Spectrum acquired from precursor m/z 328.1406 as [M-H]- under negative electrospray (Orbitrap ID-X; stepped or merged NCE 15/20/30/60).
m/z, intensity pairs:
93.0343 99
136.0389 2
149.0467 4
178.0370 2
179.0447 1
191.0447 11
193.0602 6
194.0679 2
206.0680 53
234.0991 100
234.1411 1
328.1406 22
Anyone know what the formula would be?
C16H19N5O3
Canonical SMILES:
Cn1c(=O)c2c(nc(N)n2CCCOc2ccccc2)n(C)c1=O
